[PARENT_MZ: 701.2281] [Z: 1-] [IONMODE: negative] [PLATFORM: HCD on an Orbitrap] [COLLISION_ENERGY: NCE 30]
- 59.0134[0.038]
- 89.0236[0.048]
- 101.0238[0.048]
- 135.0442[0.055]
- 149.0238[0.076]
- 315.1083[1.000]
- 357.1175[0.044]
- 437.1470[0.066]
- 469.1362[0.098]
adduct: [M-H]-
formula: C31H42O18
smiles: CC=C1C(OC2OC(CO)C(O)C(O)C2O)OC=C(C(=O)OC)C1CC(=O)OCC1OC(OCCc2ccc(O)c(O)c2)C(O)C(O)C1O
name: Neonuezhenide
main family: Oleaceae
